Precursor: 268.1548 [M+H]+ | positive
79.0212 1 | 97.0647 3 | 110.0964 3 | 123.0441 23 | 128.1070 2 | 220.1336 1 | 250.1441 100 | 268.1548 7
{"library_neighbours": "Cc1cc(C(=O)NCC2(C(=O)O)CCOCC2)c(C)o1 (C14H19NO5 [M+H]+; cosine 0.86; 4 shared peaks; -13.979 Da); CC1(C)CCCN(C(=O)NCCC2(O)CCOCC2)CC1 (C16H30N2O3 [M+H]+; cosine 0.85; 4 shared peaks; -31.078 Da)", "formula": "C14H21NO4", "fragments": "250.1441 C14H20NO3+; 123.0441 C7H7O2+", "neutral_losses": "H2O (water) to 250.1441", "smiles": "CCc1occc1C(=O)N(C)CC1(O)CCOCC1", "instrument": "Orbitrap ID-X", "collision_energy": "NCE 15"}
